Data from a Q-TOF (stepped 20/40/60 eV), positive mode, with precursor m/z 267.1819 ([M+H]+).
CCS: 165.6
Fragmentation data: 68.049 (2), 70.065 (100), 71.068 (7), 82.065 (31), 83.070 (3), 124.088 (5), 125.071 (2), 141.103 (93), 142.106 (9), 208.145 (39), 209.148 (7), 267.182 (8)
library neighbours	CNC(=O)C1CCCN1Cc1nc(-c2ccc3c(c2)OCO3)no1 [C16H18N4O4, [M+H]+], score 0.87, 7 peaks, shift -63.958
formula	C13H22N4O2
fragments	208.145 C11H18N3O+; 141.103 C7H13N2O+; 70.065 C4H8N+
smiles	CCCCc1nc(CN2CCCC2C(=O)NC)no1
